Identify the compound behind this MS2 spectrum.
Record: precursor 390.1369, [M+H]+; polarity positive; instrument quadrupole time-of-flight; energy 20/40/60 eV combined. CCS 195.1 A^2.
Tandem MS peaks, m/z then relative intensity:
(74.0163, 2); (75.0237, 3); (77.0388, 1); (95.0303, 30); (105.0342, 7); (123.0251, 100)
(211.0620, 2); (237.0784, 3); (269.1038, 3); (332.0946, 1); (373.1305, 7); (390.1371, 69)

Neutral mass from [M+H]+: 390.1369 - 1.0073 = 389.1296 Da.
Elemental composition C21H16FN5O2 (+2.1 ppm, RDBE 16), picked from 116 formulas within 10 ppm.
Fragment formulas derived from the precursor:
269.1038 C14H13N4O2+, loss of C7H4FN
123.0251 C7H4FO+, loss of C14H13N5O
95.0303 C6H4F+, loss of C15H13N5O2
Q: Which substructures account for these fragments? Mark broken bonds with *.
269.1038 *C(=O)Nc1c(*)c2nc3ccccc3nc2n1CCOC
123.0251 *C(=O)c1ccc(F)cc1
95.0303 *c1ccc(F)cc1
The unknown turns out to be N-[3-cyano-1-(2-methoxyethyl)-1H-pyrrolo[2,3-b]quinoxalin-2-yl]-4-fluorobenzamide; its formula is C21H16FN5O2 and its SMILES is COCCn1c(NC(=O)c2ccc(F)cc2)c(C#N)c2nc3ccccc3nc21.
